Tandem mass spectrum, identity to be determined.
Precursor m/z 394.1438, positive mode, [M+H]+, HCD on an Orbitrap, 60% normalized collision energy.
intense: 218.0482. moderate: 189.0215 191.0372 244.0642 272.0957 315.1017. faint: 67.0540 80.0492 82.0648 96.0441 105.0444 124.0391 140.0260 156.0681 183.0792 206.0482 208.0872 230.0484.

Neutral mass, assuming [M+H]+: 394.1438 - 1.0073 = 393.1365 Da.
Exam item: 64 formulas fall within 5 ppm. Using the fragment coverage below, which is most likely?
C16H17F2N7O3 +1.1 ppm, 100%
C18H23N3O5S +1.7 ppm, 100%
C21H20ClN5O +2.3 ppm, 100%
C20H20N5O2P +2.7 ppm, 100%
Tie-break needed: C21H20ClN5O = C16H17F2N7O3 on fragment coverage. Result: C21H20ClN5O (+2.3 ppm, RDBE 14).
Observed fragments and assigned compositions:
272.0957 C15H15ClN3+, loss of C6H6N2O
244.0642 C13H11ClN3+, loss of C8H10N2O
218.0482 C11H9ClN3+, loss of C10H12N2O
191.0372 C10H8ClN2+, loss of C11H13N3O
189.0215 C10H6ClN2+, loss of C11H15N3O
Cleaved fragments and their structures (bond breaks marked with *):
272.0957 *C1CCN(c2ccc(-c3ccccc3Cl)nn2)CC1
191.0372 *c1ccc(-c2ccccc2Cl)nn1
189.0215 *c1ccc(-c2ccccc2Cl)nn1
The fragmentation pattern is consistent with O=C(NC1CCN(c2ccc(-c3ccccc3Cl)nn2)CC1)c1ccccn1, formula C21H20ClN5O.
